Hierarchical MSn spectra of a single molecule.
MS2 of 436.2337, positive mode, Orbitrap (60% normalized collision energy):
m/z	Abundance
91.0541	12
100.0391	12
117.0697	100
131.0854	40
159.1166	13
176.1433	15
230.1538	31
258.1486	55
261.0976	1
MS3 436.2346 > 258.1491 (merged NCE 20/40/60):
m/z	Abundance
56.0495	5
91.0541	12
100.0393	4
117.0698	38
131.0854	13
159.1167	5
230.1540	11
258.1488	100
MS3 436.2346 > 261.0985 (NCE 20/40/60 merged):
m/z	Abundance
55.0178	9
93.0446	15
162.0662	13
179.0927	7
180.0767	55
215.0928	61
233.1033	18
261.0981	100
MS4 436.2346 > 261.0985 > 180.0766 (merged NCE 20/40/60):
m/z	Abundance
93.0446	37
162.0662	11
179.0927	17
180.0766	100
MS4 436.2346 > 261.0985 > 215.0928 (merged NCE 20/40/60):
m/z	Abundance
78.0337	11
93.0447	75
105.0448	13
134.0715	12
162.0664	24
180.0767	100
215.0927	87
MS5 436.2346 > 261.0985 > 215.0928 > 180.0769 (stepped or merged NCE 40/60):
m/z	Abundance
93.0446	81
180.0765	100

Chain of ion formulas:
C24H30N5O3+ -(C8H10N4O)-> C16H20NO2+
C24H30N5O3+ -(C12H17N)-> C12H13N4O3+ -(CH2O2)-> C11H11N4O+
Precursor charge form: [M+H]+. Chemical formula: C24H29N5O3. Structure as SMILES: Cn1c(=O)n(C)c2nc(NC(=O)CCC(=O)N3CCC(C)(c4ccccc4)CC3)ccc21.
